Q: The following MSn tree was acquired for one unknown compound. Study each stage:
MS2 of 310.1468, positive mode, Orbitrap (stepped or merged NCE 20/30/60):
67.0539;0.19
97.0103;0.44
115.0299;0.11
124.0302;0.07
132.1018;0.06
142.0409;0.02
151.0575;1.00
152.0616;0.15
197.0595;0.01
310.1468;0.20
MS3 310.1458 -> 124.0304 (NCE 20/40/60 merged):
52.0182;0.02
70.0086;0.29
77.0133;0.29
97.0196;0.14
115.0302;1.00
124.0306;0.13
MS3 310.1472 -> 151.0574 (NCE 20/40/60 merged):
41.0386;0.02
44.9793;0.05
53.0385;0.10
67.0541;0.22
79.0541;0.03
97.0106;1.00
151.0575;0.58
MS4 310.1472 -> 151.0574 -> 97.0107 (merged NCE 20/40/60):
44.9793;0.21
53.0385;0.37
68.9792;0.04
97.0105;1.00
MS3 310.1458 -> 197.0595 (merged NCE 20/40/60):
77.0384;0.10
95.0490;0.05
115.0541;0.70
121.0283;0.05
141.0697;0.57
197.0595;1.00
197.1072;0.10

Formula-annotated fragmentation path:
C16H24NO3S+ -(C7H13NO3)-> C9H11S+ -(C4H6)-> C5H5S+
{"adduct": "[M+H]+", "formula": "C16H23NO3S", "smiles": "CN(CC1COCCO1)C(=O)C1(c2cccs2)CCCC1"}
